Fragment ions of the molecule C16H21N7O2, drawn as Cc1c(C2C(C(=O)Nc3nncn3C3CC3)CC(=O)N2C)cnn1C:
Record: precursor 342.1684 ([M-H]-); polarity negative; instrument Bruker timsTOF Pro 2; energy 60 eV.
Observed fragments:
mz,intensity,formula
83.036,100,C2H3N4-
84.045,8,C4H6NO-
95.036,9,C3H3N4-
109.014,8,C3HN4O-
120.057,7,C6H6N3-
122.012,36,
202.111,11,C10H12N5-
203.091,4,
260.109,5,
260.116,38,
260.123,5,
Collision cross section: 184.3
